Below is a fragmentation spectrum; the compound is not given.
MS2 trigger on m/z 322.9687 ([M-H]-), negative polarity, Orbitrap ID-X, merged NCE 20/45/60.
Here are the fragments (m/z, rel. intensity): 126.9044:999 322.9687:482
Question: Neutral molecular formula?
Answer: C12H9IN2O
Question: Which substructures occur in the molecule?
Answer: amide, benzene ring, pyridine
Question: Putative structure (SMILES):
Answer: O=C(Nc1cccnc1)c1cccc(I)c1
Question: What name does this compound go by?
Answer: 3-iodo-N-(pyridin-3-yl)benzamide
